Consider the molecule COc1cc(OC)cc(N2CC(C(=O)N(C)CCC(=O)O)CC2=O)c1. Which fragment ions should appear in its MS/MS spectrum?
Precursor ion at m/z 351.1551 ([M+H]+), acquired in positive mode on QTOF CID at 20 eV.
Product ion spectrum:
351.156:56 334.114:100 186.077:37 186.050:8 169.023:56 166.087:75 149.073:8 137.071:7
Ion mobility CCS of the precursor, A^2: 183.6
